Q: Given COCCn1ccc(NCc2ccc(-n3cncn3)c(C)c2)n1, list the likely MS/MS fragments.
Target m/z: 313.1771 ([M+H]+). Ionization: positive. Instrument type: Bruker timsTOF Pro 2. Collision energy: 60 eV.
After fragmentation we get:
mz,intensity,formula
78.047,2,
89.039,5,C7H5+
90.046,4,C7H6+
91.055,97,C7H7+
96.056,8,C4H6N3+
102.035,4,
116.050,17,C8H6N+
117.058,89,C8H7N+
118.066,100,C8H8N+
122.072,3,C6H8N3+
145.076,9,
172.088,3,C10H10N3+
CCS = 172.8
